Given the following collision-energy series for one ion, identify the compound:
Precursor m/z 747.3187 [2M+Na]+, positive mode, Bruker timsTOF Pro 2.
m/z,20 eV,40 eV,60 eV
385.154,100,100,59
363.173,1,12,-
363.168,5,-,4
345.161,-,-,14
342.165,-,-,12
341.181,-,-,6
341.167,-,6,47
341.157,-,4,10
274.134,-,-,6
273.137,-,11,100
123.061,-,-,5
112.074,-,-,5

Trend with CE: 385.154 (C19H23FN2NaO4+) dominant early, 273.137 (C14H19FN2NaO+) dominant late.
1. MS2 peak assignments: 385.154 C19H23FN2NaO4+, 345.161 C19H22FN2O3+, 273.137 C14H19FN2NaO+
2. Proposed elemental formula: C19H23FN2O4
3. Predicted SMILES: Cc1ccc(CNC(=O)C2CCN(C(=O)C3(C(=O)O)CC3)CC2)cc1F
4. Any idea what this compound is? 1-(4-{[(3-fluoro-4-methylphenyl)methyl]carbamoyl}piperidine-1-carbonyl)cyclopropane-1-carboxylic acid
